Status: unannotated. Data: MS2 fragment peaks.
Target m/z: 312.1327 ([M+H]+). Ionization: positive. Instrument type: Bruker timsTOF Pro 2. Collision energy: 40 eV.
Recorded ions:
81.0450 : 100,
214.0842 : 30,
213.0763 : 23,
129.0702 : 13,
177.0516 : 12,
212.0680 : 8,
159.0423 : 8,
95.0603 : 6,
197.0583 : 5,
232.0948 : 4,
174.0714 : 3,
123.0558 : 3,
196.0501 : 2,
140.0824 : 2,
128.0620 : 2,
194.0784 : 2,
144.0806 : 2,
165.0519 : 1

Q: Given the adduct [M+H]+, what is the neutral mass? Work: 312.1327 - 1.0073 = 311.1254 Da.
Elemental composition C15H16F3N3O (+2.8 ppm, RDBE 8), picked from 35 formulas within 10 ppm.
Can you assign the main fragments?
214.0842 C11H11F3N+, loss of C4H6N2O
213.0763 C11H10F3N+, loss of C4H7N2O
212.0680 C11H9F3N+, loss of C4H8N2O
177.0516 C11H7F2+, loss of C4H10FN3O
159.0423 C8H6F3+, loss of C7H11N3O
129.0702 C10H9+, loss of C5H8F3N3O
81.0450 C4H5N2+, loss of C11H12F3NO
Explained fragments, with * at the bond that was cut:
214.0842 *C1CC(c2cccc(C(F)(F)F)c2)N(*)C1
213.0763 *C1CC(c2cccc(C(F)(F)F)c2)N(*)C1
212.0680 *C1CC(c2cccc(C(F)(F)F)c2)N(*)C1
159.0423 *C(*)c1cccc(C(F)(F)F)c1
Formula C15H16F3N3O - structure OC1CC(c2cccc(C(F)(F)F)c2)N(Cc2cc[nH]n2)C1.
